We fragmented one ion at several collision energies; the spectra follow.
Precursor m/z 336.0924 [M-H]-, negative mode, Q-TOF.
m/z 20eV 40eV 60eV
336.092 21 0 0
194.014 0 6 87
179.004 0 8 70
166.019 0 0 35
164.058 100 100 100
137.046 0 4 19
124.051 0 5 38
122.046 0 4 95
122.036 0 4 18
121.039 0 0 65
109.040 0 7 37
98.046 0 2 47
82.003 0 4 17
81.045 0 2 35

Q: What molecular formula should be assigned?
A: C17H15N5OS
Q: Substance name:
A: 2-amino-5-({[(naphthalen-1-yl)methyl]sulfanyl}methyl)-3H,7H-[1,2,4]triazolo[1,5-a]pyrimidin-7-one
Q: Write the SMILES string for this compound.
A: Nc1nn2c(=O)cc(CSCc3cccc4ccccc34)nc2[nH]1
